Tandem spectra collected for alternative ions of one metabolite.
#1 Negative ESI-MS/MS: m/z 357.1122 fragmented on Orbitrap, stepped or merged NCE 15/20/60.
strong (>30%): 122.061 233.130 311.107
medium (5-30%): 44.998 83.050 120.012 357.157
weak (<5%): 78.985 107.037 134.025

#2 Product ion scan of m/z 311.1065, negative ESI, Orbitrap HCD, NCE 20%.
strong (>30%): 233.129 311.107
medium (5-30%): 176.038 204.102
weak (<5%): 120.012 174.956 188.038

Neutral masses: 312.1140 from 357.1122 as [M+HCOO]-; 312.1138 from 311.1065 as [M-H]-.
Which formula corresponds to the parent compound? C14H20N2O4S. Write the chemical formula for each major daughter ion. from the [M-H]- precursor, 233.129 C13H17N2O2-, 204.102 C12H14NO2-, 188.038 C7H10NO3S-, 176.038 C6H10NO3S-. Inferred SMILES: COc1ccccc1NC(=O)C1CCCN(S(C)(=O)=O)C1.
